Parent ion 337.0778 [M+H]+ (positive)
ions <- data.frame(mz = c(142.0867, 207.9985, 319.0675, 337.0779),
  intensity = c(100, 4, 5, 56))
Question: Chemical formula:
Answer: C16H17ClN2O2S
Question: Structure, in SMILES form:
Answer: O=C(O)C1CCCN(Cc2nc(-c3cccc(Cl)c3)cs2)C1
Question: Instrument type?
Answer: Bruker timsTOF Pro 2
Question: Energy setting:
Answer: 20 eV
Question: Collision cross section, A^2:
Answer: 177.3
